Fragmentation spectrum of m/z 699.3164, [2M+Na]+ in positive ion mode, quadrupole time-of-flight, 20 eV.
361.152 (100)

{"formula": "C20H22N2O3", "fragments": "361.152 C20H22N2NaO3+", "rdbe": "11"}
